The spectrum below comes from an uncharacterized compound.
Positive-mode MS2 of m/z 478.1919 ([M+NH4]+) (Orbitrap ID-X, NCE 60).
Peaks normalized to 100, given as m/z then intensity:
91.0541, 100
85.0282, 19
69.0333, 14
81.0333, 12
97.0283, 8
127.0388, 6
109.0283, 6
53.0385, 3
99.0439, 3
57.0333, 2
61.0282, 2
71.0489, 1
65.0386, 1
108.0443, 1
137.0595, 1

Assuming [M+NH4]+, subtracting the adduct gives 478.1919 - 18.0338 = 460.1581 Da for the neutral.
143 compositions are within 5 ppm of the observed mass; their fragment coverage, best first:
C20H28O12 0.0 ppm, 100%
C16H24F4N4O7 -0.1 ppm, 100%
C14H21FN10O7 +0.4 ppm, 100%
C23H31Cl2FO4 -0.6 ppm, 100%
C15H25N8O7P -0.7 ppm, 100%
Fragment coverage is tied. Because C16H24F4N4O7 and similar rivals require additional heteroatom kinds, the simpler C20H28O12 is chosen (0.0 ppm; RDBE 7).
Assigned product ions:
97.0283 C5H5O2+, loss of C15H27NO10
91.0541 C7H7+, loss of C13H25NO12; benzyl/tropylium
85.0282 C4H5O2+, loss of C16H27NO10
81.0333 C5H5O+, loss of C15H27NO11
69.0333 C4H5O+, loss of C16H27NO11
Which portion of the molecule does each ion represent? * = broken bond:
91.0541 *Cc1ccccc1
Class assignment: Carbohydrates and carbohydrate conjugates
All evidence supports C20H28O12 with the connectivity OC1C(COC(=O)Cc2ccccc2)OC(OC2OC(CO)C(O)C(O)C2O)C(O)C1O.
